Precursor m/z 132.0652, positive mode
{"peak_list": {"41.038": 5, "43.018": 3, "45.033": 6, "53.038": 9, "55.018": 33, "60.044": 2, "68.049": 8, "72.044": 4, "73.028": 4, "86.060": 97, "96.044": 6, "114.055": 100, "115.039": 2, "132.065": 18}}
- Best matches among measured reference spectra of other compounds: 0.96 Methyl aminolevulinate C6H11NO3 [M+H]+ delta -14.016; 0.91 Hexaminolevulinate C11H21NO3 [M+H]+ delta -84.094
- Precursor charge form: [M+H]+
- what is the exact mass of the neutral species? 131.0582
- Top-ranked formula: C5H9NO3
- NPClassifier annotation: Amino acids and Peptides; Small peptides; Aminoacids
- So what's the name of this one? 5-Aminolevulinic acid
- SMILES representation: NCC(=O)CCC(=O)O
- In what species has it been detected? Phaseolus vulgaris, Homo sapiens, Escherichia coli
- Which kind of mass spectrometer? Orbitrap ID-X
- Which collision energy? NCE 15/20/60 merged
